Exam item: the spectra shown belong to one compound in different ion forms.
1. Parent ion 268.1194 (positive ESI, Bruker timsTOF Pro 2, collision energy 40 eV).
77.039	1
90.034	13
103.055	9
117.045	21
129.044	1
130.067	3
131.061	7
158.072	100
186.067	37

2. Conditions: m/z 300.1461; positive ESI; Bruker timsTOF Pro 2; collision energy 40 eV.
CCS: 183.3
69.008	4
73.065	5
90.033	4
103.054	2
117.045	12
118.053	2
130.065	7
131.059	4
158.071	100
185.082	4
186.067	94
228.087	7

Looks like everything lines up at 299.1383 from 268.1194 as [M+H-CH3OH]+, 299.1388 from 300.1461 as [M+H]+ neutral.
1. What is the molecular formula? C15H17N5O2
2. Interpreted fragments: from the [M+H-CH3OH]+ precursor, 158.072 C9H8N3+, 117.045 C7H5N2+
3. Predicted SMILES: COC(C)(C)c1noc(-c2ccc(-c3nnc(C)[nH]3)cc2)n1
